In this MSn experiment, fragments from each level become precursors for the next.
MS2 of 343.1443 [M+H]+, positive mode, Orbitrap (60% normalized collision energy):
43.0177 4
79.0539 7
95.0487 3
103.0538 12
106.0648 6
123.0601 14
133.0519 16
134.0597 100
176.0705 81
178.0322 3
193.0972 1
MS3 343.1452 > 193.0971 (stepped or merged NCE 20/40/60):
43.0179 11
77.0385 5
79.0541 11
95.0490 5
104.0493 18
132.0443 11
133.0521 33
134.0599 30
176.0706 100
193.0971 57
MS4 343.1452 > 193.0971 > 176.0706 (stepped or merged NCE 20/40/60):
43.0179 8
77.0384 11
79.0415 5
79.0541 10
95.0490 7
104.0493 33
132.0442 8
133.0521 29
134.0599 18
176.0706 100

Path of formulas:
C19H20FN2O3+ -(C9H7FO)-> C10H13N2O2+ -(H3N)-> C10H10NO2+
Question: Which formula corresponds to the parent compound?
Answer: C19H19FN2O3
Question: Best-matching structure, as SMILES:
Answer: c1(F)ccccc1CCC(=O)NCc1ccc(-c2c(C)noc2C)o1
